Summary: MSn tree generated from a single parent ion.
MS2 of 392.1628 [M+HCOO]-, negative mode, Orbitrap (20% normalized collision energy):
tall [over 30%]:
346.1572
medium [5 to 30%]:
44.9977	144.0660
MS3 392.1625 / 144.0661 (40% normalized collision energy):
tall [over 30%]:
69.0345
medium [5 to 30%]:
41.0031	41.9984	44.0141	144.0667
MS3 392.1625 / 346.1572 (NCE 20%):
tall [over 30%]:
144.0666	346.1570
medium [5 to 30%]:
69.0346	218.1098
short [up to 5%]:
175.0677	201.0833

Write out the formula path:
C19H23FN3O5-, minus C13H13FN2O2 gives C6H10NO3-
C19H23FN3O5-, minus CH2O2 gives C18H21FN3O3-
{"formula": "C18H22FN3O3", "smiles": "Cc1c(C(C)NC(=O)C2(O)CCOCC2)cnn1-c1ccc(F)cc1"}
